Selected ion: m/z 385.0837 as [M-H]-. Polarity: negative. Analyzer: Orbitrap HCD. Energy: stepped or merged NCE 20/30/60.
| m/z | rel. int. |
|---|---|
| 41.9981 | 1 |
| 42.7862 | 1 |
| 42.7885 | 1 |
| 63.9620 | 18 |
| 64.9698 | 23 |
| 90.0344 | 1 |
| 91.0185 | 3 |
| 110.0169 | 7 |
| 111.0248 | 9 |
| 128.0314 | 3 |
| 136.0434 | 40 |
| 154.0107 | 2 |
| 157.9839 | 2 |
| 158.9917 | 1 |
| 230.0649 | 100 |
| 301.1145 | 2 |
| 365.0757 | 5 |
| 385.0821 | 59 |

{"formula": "C17H17F3N2O3S", "smiles": "CC(CC)NS(=O)(=O)c1ccc(F)c(C(=O)Nc2ccc(F)c(F)c2)c1"}
